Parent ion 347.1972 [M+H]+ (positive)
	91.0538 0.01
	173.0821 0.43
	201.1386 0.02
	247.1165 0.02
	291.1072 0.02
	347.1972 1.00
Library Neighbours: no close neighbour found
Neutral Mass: 346.1906
Candidate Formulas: C10H28FN6O4P (+1.6 ppm), C20H22N6 (-1.9 ppm), C17H28F2N2OS (+2.5 ppm), C9H24F2N8O4 (+3.1 ppm), C14H27ClN6O2 (+4.4 ppm); 21 CHNOPSFCl formulas within 5 ppm
Formula: C20H22N6
Groups: benzene ring; imidazole; pyrazole
Smiles: CC(C)(C)c1nc2ccccc2n1C1CN(c2nccn3nccc23)C1
Name: 2-tert-butyl-1-(1-{pyrazolo[1,5-a]pyrazin-4-yl}azetidin-3-yl)-1H-1,3-benzodiazole
Instrument: Orbitrap ID-X
Collision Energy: 20% (normalized)
